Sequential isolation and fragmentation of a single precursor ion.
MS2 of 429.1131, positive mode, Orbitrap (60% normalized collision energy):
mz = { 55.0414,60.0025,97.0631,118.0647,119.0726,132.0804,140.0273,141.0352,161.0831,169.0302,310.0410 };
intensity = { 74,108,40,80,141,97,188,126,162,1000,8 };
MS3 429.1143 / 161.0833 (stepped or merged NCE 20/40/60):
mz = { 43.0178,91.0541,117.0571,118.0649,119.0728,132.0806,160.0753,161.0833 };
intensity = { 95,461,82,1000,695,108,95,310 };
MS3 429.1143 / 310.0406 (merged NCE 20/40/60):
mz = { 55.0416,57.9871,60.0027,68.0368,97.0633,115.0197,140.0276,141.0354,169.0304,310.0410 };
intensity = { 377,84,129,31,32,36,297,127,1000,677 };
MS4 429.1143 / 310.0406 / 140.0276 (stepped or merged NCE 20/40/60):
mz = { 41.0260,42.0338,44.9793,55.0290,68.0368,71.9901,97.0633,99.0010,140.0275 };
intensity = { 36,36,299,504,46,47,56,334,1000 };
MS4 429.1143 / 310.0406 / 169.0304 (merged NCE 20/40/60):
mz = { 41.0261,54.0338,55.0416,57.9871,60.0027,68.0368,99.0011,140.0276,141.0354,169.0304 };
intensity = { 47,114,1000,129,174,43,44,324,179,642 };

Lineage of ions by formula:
C21H22ClN4O2S+, minus C8H9N gives C13H13ClN3O2S+, minus C8H7ClO2 gives C5H6N3S+
C21H22ClN4O2S+, minus C8H9N gives C13H13ClN3O2S+, minus C7H6ClO gives C6H7N3OS+
Question: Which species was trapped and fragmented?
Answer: [M+H]+
Question: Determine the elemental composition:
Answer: C21H21ClN4O2S
Question: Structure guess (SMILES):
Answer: Cc1cc(OCc2nnc(SCC(=O)N3CCc4ccccc43)n2C)ccc1Cl
